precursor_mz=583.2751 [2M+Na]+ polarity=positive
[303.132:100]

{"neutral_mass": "280.1423", "formula": "C14H20N2O4", "instrument": "Bruker timsTOF Pro 2", "collision_energy": "40 eV", "ccs": "233.7"}
